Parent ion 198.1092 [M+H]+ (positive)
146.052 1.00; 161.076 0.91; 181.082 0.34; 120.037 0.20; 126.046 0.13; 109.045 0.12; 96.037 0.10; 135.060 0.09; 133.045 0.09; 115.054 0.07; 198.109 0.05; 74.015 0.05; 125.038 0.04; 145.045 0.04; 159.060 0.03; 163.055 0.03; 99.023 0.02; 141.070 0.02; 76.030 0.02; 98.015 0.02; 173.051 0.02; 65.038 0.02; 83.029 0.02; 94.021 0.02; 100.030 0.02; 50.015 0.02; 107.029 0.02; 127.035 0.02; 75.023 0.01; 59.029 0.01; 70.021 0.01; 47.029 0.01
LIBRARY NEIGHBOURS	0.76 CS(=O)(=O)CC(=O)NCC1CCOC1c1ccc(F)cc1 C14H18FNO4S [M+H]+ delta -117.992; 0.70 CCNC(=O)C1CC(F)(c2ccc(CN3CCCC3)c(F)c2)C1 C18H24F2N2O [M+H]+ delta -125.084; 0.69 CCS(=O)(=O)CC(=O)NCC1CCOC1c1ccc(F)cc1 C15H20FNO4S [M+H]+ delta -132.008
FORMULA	C11H13F2N
PRECURSOR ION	C11H14F2N+
NAME	Mofegiline
SMILES	NCC(=CF)CCc1ccc(F)cc1
INSTRUMENT	Orbitrap ID-X, MSn scans merged into one pseudo-MS2
COLLISION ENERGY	stepped or merged NCE 15/20/40/60
